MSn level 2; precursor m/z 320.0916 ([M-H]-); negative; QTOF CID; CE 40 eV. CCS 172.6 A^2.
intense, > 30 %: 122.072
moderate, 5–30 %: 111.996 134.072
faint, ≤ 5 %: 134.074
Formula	C14H16ClN5O2
Smiles	Cc1nnc(C2OCCC2CNC(=O)c2ccncc2Cl)[nH]1
Name	3-chloro-N-{[(2S,3S)-2-(5-methyl-4H-1,2,4-triazol-3-yl)oxolan-3-yl]methyl}pyridine-4-carboxamide
